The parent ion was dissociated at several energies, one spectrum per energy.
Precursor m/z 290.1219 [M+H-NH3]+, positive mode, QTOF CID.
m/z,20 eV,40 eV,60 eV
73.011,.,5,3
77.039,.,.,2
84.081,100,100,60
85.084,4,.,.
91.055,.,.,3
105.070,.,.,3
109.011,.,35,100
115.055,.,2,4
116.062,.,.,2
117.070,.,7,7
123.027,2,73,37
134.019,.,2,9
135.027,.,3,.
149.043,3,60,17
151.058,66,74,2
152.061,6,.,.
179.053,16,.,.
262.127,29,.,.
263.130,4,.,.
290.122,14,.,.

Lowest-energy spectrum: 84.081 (C5H10N+) on top. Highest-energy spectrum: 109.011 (C6H5S+) on top.
1. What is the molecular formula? C16H22N2O2S
2. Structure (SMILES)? C1(C(N)=O)CCCCN1C(=O)C(C)CSc1ccccc1
